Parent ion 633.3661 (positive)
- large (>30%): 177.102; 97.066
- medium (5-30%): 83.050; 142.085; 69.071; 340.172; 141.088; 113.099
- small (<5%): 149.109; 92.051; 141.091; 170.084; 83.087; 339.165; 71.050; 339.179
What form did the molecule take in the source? [2M+H]+. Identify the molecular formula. C18H24N2O3. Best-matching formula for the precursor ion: C36H49N4O6+. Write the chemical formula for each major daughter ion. 177.102 C10H13N2O+; 170.084 C11H10N2+; 142.085 C7H12NO2+; 141.091 C8H13O2+; 97.066 C6H9O+; 92.051 C6H6N+; 83.050 C5H7O+; 69.071 C5H9+. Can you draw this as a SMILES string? CC(C(=O)Nc1cccc(NC(=O)C2CC2)c1)C1CCOCC1. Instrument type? Bruker timsTOF Pro 2. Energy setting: 60 eV. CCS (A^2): 243.8.
